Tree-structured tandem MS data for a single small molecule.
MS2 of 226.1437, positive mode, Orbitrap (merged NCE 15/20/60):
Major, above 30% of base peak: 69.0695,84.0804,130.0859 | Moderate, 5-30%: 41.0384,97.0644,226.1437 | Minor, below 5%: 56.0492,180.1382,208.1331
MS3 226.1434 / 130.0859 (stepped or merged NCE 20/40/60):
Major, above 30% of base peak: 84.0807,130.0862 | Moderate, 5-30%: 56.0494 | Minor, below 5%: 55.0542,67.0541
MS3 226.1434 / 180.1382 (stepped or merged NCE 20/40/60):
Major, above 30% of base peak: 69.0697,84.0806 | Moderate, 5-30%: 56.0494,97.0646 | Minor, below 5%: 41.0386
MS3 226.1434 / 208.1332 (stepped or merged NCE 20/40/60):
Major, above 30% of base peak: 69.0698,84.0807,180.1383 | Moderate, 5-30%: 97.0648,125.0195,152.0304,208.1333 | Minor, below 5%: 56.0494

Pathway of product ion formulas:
C12H20NO3+, minus C6H8O gives C6H12NO2+
C12H20NO3+, minus CH2O2 gives C11H18NO+
C12H20NO3+, minus H2O gives C12H18NO2+
Ion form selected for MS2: [M+H]+. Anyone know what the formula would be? C12H19NO3. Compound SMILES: O=C(O)C1CCCCN1C(=O)C1CCCC1.
